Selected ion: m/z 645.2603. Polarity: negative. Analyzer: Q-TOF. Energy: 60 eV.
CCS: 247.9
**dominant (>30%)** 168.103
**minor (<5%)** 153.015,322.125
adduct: [2M-H]-
neutral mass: 323.1333
formula: C17H19F2NO3
rdbe: 8
smiles: O=C(O)C1CC2CCCCC2N1C(=O)Cc1cc(F)ccc1F
